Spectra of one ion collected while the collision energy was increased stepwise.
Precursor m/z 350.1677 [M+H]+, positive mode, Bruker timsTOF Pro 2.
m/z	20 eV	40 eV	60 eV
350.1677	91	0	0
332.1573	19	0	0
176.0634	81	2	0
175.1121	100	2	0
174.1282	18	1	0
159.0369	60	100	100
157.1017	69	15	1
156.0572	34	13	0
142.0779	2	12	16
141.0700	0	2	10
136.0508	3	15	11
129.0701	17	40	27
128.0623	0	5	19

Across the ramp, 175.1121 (C12H15O+) is the base peak at the low end and 159.0369 (C6H5F2N2O+) at the high end.
Anyone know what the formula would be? C18H21F2N3O2. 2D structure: CCC1(CNC(=O)c2cnn(C)c2C(F)F)OCCc2ccccc21.
